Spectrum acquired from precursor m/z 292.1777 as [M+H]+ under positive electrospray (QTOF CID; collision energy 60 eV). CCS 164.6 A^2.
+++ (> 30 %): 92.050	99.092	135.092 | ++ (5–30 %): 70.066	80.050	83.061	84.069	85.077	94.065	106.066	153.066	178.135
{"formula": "C14H21N5O2", "smiles": "CNC(=O)NCC(=O)N1CCN(Cc2ccccn2)CC1"}
